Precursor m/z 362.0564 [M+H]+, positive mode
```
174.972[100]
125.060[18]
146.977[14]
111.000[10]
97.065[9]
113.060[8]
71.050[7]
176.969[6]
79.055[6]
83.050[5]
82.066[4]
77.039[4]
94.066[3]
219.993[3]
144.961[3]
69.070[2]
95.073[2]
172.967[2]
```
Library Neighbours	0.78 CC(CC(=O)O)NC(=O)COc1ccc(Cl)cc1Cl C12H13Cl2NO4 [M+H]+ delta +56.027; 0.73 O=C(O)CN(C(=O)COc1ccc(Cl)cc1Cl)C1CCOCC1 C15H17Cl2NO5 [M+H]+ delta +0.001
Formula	C15H17Cl2NO5
Fragments	174.972 C7H5Cl2O+; 146.977 C6H5Cl2+; 125.060 C7H9O2+
Smiles	O=C(O)CC1(NC(=O)COc2ccc(Cl)cc2Cl)CCOCC1
Instrument	Bruker timsTOF Pro 2
Collision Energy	40 eV
Ccs	179.6
